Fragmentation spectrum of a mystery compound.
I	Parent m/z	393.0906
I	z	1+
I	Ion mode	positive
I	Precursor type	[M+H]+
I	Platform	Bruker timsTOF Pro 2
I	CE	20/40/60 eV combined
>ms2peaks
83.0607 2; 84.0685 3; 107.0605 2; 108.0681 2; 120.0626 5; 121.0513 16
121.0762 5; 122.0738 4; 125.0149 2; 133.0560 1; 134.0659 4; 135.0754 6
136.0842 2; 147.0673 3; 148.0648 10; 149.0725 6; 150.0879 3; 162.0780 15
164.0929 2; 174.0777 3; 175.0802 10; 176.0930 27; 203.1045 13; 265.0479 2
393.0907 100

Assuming [M+H]+, subtracting the adduct gives 393.0906 - 1.0073 = 392.0833 Da for the neutral.
Taking C16H17ClN6O2S from the 197 candidates at 10 ppm (+2.8 ppm error, RDBE 11).
Fragment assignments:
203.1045 C9H11N6+, loss of C7H7ClO2S
176.0930 C8H10N5+, loss of C8H8ClNO2S
174.0777 C8H8N5+, loss of C8H10ClNO2S
162.0780 C7H8N5+, loss of C9H10ClNO2S
121.0513 C5H5N4+, loss of C11H13ClN2O2S
84.0685 C4H8N2+, loss of C12H10ClN4O2S
Annotation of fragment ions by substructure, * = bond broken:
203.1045 *N1CCN(c2ccc3nncn3n2)CC1
121.0513 *c1ccc2nncn2n1
84.0685 *N1CCN(*)CC1
Hit: 1-(4-chloro-2-methylbenzenesulfonyl)-4-{[1,2,4]triazolo[4,3-b]pyridazin-6-yl}piperazine, C16H17ClN6O2S, Cc1cc(Cl)ccc1S(=O)(=O)N1CCN(c2ccc3nncn3n2)CC1
